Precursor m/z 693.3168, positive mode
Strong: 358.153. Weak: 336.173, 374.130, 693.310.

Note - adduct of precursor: [2M+Na]+. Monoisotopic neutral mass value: 335.1634. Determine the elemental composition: C20H21N3O2. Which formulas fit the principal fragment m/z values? 358.153 C20H21N3NaO2+. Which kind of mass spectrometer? Bruker timsTOF Pro 2. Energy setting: stepped 20/40/60 eV. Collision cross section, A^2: 272.9.
